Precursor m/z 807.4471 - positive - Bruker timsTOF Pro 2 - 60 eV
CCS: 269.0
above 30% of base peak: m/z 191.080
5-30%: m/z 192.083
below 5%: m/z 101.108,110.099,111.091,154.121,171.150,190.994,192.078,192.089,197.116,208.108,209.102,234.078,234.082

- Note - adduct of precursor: [2M+H]+
- Neutral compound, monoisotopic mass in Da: 403.2195
- Identify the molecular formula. C18H28F3N5O2
- 2D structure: Cc1nn(C)c(C)c1C(NC(=O)NC1CCN(C(=O)C(C)C)CC1)C(F)(F)F
- Compound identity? 1-[1-(2-methylpropanoyl)piperidin-4-yl]-3-[2,2,2-trifluoro-1-(1,3,5-trimethyl-1H-pyrazol-4-yl)ethyl]urea
